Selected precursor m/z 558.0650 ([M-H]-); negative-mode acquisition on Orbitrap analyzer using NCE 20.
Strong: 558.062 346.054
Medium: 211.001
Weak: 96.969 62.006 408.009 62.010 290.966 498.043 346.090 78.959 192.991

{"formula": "C15H23N5O14P2", "groups": "aldehyde, alcohol, phosphate, imidazole, pyrimidine", "smiles": "Nc1ncnc2c1ncn2C1OC(COP(=O)(O)OP(=O)(O)OCC(O)C(O)C(O)C=O)C(O)C1O", "name": "Adenosine 5'-diphosphoribose", "main_family": "Fabaceae"}
